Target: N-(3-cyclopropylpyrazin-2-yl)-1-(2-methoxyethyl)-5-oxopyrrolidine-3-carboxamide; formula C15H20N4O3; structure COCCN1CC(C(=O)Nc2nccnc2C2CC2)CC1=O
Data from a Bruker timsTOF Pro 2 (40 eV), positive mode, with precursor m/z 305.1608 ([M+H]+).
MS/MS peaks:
88.0758   394
110.0605   555
119.0608   203
136.0874   504
138.0555   999
173.0587   154
188.0817   264
190.0981   311
CCS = 166.2
